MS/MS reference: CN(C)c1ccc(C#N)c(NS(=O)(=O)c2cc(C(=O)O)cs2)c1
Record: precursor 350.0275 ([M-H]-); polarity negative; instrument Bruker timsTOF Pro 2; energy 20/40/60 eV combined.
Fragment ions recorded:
160.0880 100 C9H10N3-
350.0277 40 C14H12N3O4S2-
145.0647 14
117.0465 13 C7H5N2-
144.0569 11 C8H6N3-
224.0494 4 C9H10N3O2S-
CCS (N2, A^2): 177.3
